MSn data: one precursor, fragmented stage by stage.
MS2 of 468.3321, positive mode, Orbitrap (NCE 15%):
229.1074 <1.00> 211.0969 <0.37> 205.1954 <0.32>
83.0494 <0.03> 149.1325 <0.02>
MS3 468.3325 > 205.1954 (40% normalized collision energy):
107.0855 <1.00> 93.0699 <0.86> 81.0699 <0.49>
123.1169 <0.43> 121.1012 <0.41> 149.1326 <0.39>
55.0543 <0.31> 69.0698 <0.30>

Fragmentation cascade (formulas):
C26H46NO6+ -(C11H21NO6)-> C15H25+
ADDUCT	[M+NH4]+
FORMULA	C26H42O6
SMILES	C=C1CCCC2(C)CCC(C(C)(C)OC3OC(C)C(O)C(O)C3OC(=O)C(C)=CC)CC12
